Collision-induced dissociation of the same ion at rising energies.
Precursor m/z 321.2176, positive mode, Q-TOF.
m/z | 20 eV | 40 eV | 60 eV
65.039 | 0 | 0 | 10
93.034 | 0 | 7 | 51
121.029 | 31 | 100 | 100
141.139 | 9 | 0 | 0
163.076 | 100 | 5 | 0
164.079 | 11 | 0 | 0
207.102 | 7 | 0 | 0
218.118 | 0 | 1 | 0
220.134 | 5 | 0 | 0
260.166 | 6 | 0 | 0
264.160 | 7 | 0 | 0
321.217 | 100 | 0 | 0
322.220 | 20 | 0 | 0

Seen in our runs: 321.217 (C18H29N2O3+) tops the low-energy scan, 121.029 (C7H5O2+) tops the high-energy scan.
{"adduct": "[M+H]+", "fragments": "163.076 C10H11O2+; 121.029 C7H5O2+; 93.034 C6H5O+", "formula": "C18H28N2O3", "smiles": "CC(C)Oc1ccc(C(=O)N2CC(C)N(CCO)C(C)C2)cc1"}
